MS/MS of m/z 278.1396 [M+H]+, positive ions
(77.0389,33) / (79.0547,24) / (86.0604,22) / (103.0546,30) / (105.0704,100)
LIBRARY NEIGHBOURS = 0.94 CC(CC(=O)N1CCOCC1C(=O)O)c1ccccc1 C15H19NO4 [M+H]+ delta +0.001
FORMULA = C15H19NO4
FRAGMENTS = 105.0704 C8H9+, 103.0546 C8H7+, 86.0604 C4H8NO+, 79.0547 C6H7+, 77.0389 C6H5+
SMILES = CC(C(=O)N1CCOCC1CC(=O)O)c1ccccc1
INSTRUMENT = Bruker timsTOF Pro 2
COLLISION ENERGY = 60 eV
CCS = 159.4
